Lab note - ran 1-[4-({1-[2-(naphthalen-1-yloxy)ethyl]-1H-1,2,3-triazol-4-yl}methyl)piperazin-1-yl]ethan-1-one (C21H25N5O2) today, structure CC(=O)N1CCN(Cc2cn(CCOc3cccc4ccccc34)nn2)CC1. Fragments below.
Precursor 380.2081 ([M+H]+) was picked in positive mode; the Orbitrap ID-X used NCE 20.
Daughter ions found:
82.0651 Th / 33 [C5H8N+]
83.0603 Th / 18 [C4H7N2+]
86.0600 Th / 14 [C4H8NO+]
100.0757 Th / 31 [C5H10NO+]
129.1023 Th / 57 [C6H13N2O+]
141.1024 Th / 14 [C7H13N2O+]
165.1024 Th / 13
171.0806 Th / 31 [C12H11O+]
181.0650 Th / 24
181.1212 Th / 15
209.1526 Th / 27
224.1074 Th / 100
266.1418 Th / 33
338.1979 Th / 38 [C19H24N5O+]
352.2020 Th / 38
380.2083 Th / 70 [C21H26N5O2+]
